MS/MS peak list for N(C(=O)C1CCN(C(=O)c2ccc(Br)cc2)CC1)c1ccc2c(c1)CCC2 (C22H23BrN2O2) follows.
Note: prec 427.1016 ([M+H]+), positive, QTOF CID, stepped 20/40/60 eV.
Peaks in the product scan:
mass/charge | height | annotation
134.097 | 10 | C9H12N+
154.949 | 26 | C6H4Br+
182.945 | 100 | C7H4BrO+
184.112 | 7 | C13H14N+
266.017 | 17 | C12H13BrNO+
294.013 | 20 | C13H13BrNO2+
427.101 | 34 | C22H24BrN2O2+
